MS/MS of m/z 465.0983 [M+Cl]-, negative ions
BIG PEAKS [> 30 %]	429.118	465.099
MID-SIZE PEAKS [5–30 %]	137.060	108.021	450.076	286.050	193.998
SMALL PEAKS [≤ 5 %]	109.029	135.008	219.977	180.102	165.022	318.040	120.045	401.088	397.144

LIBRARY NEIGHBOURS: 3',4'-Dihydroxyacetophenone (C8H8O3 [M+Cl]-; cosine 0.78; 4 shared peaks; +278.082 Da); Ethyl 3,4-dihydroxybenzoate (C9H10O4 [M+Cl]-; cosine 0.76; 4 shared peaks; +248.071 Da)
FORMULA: C20H22ClF3N2O3
RDBE: 9
SMILES: CCOc1cccc(OCCN(C)C)c1C(=O)Nc1ccc(Cl)c(C(F)(F)F)c1
INSTRUMENT: Orbitrap ID-X
COLLISION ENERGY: stepped or merged NCE 15/20/60
